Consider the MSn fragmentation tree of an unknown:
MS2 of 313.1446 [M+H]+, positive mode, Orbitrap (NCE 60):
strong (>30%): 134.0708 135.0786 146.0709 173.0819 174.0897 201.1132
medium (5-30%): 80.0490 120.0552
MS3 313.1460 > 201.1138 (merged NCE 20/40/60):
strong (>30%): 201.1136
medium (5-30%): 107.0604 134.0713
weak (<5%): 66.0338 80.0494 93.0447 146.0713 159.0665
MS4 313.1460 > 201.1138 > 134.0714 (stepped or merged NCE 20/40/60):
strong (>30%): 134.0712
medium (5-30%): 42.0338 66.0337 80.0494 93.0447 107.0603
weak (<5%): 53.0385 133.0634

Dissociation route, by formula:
C17H18FN4O+ -(C6H5FO)-> C11H13N4+
FORMULA	C17H17FN4O
SMILES	Fc1ccc(OCCNc2nccn3nc(C4CC4)cc23)cc1
